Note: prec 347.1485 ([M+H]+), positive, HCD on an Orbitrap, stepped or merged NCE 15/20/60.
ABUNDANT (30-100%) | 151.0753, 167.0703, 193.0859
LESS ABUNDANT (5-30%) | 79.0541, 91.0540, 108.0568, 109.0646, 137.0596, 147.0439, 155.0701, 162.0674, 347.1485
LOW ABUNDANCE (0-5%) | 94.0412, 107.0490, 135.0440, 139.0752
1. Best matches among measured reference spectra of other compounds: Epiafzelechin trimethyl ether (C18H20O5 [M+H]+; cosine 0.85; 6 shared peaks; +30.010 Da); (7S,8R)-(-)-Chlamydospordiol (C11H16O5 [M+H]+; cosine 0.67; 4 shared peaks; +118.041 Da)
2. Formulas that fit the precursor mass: C19H22O6 (-1.2 ppm), C10H24FN4O6P (-1.5 ppm), C13H23N4O5P (+1.8 ppm); 36 CHNOPSFCl formulas within 5 ppm
3. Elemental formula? C19H22O6
4. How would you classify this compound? Phenylpropanoids and polyketides > Flavonoids > Flavans
5. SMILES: c12cc(OC)cc(OC)c1CC(O)C(c1ccc(OC)c(OC)c1)O2
6. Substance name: Catechin tetramethylether
